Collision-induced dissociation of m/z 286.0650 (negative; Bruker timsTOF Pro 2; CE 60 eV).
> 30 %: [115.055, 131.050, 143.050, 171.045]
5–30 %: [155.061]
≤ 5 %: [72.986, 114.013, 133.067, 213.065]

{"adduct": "[M-H]-", "precursor_ion": "C14H12N3O2S-", "fragments": "171.045 C11H7O2-, 143.050 C10H7O-, 131.050 C9H7O-, 115.055 C9H7-, 114.013 C3H4N3S-", "formula": "C14H13N3O2S", "rdbe": "10", "smiles": "C(=O)(Cc1coc2ccc(C)cc12)Nc1nnc(C)s1", "name": "N-(5-methyl-1,3,4-thiadiazol-2-yl)-2-(5-methyl-1-benzofuran-3-yl)acetamide"}
